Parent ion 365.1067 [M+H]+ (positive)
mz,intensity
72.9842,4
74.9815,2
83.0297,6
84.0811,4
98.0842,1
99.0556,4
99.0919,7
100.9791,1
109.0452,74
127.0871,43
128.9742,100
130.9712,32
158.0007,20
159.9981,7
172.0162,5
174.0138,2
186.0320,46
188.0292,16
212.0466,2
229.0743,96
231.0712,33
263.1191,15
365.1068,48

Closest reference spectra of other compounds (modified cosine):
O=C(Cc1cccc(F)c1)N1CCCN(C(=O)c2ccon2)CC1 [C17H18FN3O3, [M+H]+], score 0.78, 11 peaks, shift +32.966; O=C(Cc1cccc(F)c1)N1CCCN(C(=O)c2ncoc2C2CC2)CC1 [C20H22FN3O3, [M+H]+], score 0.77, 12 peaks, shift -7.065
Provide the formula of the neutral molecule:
C18H18ClFN2O3
What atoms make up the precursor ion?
C18H19ClFN2O3+
Is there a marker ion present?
109.0452 = fluorobenzyl
Identify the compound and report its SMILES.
O=C(Cc1cccc(F)c1)N1CCCN(C(=O)c2ccc(Cl)o2)CC1
Which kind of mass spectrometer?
Bruker timsTOF Pro 2
Which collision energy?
20/40/60 eV combined
CCS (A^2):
170.0
